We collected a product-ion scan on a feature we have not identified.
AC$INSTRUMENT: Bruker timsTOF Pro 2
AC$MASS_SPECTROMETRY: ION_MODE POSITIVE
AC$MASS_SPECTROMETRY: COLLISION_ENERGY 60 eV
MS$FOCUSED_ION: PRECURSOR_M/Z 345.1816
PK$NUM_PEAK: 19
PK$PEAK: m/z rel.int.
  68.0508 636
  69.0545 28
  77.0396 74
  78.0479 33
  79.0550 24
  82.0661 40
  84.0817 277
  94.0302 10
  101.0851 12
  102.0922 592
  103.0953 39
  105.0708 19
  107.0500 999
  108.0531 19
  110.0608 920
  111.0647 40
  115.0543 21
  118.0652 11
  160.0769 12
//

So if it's [M+H]+, the molecule itself is 345.1816 - 1.0073 = 344.1743 Da.
There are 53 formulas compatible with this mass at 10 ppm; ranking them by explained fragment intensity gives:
C17H21FN6O -5.1 ppm, 80%
C12H21FN8O3 +6.6 ppm, 80%
C19H24N2O4 +2.1 ppm, 78%
Candidate C19H24N2O4 preferred (+2.1 ppm, RDBE 9); candidates such as C17H21FN6O achieve the same coverage only with more heteroatom kinds.
So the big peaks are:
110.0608 C6H8NO+, loss of C13H17NO3
107.0500 C7H7O+, loss of C12H18N2O3; hydroxybenzyl
102.0922 C5H12NO+, loss of C14H13NO3
84.0817 C5H10N+, loss of C14H15NO4
82.0661 C5H8N+, loss of C14H17NO4
77.0396 C6H5+, loss of C13H20N2O4; phenyl
68.0508 C4H6N+, loss of C15H19NO4
Fragmentation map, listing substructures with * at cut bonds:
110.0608 *Cc1c(C)noc1C
102.0922 *N1CCOC(C)C1
77.0396 *c1ccc(*)cc1
The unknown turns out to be 2-{4-[(3,5-dimethyl-1,2-oxazol-4-yl)methoxy]phenyl}-1-(2-methylmorpholin-4-yl)ethan-1-one; its formula is C19H24N2O4 and its SMILES is Cc1noc(C)c1COc1ccc(CC(=O)N2CCOC(C)C2)cc1.
